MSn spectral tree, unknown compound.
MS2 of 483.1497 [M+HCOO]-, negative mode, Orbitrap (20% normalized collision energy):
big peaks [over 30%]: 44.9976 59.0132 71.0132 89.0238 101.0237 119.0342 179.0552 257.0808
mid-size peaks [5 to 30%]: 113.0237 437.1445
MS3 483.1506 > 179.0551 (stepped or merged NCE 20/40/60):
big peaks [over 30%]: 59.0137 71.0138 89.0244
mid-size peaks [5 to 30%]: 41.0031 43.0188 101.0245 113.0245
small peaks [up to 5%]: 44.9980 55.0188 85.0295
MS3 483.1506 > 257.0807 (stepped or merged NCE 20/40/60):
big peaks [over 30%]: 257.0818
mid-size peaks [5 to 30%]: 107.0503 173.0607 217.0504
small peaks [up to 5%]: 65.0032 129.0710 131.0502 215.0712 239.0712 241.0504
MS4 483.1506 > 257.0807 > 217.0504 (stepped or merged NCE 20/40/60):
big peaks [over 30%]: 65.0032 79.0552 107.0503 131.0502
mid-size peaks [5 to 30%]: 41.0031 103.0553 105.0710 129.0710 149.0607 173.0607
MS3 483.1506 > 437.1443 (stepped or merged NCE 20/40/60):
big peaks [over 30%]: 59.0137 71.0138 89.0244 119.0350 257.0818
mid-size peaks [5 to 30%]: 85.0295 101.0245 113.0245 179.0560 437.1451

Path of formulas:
C22H27O12- -(C16H16O6)-> C6H11O6-
C22H27O12- -(C7H14O8)-> C15H13O4- -(C3H4)-> C12H9O4-
C22H27O12- -(CH2O2)-> C21H25O10-
formula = C21H26O10
smiles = O(C1OC(CO)C(O)C(O)C1O)C1Cc2c(cc3oc(C)cc(=O)c3c2O)OC1(C)C
name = sec-o-Glucosylhamaudol
